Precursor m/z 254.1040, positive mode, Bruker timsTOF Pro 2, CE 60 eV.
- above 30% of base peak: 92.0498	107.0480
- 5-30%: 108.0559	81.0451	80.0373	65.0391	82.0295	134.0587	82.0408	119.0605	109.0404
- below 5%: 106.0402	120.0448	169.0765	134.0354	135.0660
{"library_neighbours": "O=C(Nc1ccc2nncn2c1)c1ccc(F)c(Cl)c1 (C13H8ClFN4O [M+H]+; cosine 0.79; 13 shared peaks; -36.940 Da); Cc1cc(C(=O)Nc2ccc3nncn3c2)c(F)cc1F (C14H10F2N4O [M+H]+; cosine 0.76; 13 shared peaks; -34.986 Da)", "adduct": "[M+H]+", "formula": "C13H11N5O", "smiles": "n1ncn2cc(NC(=O)c3cncc(C)c3)ccc12"}
